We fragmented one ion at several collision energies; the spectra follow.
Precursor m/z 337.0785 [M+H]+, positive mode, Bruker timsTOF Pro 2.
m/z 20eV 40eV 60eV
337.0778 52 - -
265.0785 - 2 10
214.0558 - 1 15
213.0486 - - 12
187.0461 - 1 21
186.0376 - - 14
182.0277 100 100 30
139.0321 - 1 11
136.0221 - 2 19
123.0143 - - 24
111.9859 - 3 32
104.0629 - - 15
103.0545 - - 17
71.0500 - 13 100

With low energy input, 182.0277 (C8H8NO2S+) is the prominent product ion; with high energy input, 71.0500 (C4H7O+) is.
{"formula": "C16H17ClN2O2S", "smiles": "N(C(=O)c1csc(C2CCCO2)n1)c1c(C)cc(Cl)cc1C"}
